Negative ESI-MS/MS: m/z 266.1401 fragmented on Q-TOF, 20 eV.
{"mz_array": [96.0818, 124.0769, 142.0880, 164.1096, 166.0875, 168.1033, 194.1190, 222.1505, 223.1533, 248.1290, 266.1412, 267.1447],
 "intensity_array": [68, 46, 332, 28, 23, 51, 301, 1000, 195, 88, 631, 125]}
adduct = [M-H]-
formula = C14H21NO4
precursor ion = C14H20NO4-
smiles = CCC1CCC(C(=O)NC2CC2C2CC2C(=O)O)O1
